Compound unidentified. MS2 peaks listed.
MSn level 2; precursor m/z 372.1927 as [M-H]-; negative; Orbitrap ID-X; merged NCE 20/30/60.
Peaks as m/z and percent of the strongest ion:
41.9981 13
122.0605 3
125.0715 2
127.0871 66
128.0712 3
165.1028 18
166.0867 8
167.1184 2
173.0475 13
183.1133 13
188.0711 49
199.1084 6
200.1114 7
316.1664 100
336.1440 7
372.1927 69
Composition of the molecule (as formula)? C20H27N3O4
Structure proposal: CCC(=O)N1CCCCC1C(=O)NC1CC(=O)N(c2cccc(OC)c2)C1
